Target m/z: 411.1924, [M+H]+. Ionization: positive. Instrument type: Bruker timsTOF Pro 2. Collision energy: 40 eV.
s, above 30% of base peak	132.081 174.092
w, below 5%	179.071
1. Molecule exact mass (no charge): 410.1842
2. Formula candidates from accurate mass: C24H30N2S2 (+0.2 ppm), C23H26N2O5 (+2.3 ppm), C15H31ClN6O3S (-3.8 ppm), C26H28F2S (-7.0 ppm), C16H31FN4O3S2 (+7.2 ppm); 126 CHNOPSFCl formulas within 10 ppm
3. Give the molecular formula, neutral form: C23H26N2O5
4. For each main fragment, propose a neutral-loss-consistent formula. 174.092 C11H12NO+, 132.081 C9H10N+
5. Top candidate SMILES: CC(=O)N1CCc2ccccc2C1CC(=O)NCCc1ccc(OCC(=O)O)cc1
6. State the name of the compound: 2-(4-{2-[2-(2-acetyl-1,2,3,4-tetrahydroisoquinolin-1-yl)acetamido]ethyl}phenoxy)acetic acid
